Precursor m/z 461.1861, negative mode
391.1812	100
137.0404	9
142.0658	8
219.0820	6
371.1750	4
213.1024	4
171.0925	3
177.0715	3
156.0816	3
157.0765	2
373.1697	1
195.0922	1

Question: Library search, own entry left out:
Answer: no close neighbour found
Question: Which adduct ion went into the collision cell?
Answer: [M-H]-
Question: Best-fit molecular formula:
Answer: C25H26F4N2O2
Question: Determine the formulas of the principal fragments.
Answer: 391.1812 C22H23F4N2-; 142.0658 C10H8N-; 137.0404 C8H6FO-
Question: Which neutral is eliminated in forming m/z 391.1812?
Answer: C3H2O2
Question: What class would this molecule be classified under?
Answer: Quinolines and derivatives / Aminoquinolines and derivatives
Question: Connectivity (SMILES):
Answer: Cc1ccc2c(NCC(O)(CC(C)(C)c3cc(F)cc4c3OCC4)C(F)(F)F)cccc2n1
Question: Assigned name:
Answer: Mapracorat
Question: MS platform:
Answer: Orbitrap ID-X
Question: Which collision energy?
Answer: merged NCE 15/20/60
